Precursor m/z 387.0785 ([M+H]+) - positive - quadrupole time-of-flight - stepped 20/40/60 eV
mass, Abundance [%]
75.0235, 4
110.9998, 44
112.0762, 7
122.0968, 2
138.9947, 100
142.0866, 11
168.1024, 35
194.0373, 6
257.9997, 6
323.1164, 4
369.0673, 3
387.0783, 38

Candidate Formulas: C15H16F5O4P (+1.5 ppm), C8H21Cl2FN6O4S (+1.6 ppm), C16H19ClN2O5S (+2.3 ppm), C20H16F2N2S2 (-2.8 ppm), C22H14N2O3S (-3.3 ppm); 200 CHNOPSFCl formulas within 10 ppm
Formula: C16H19ClN2O5S
Precursor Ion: C16H20ClN2O5S+
Fragments: 257.9997 C10H9ClNO3S+, 194.0373 C10H9ClNO+, 138.9947 C7H4ClO+, 112.0762 C6H10NO+, 110.9998 C6H4Cl+
Rdbe: 8
Groups: carboxylic acid, amide, sulfonamide, benzene ring, piperidine, aryl chloride
Smiles: C1C(S(=O)(=O)N2CCCC(C(=O)O)C2)CN1C(=O)c1cccc(Cl)c1
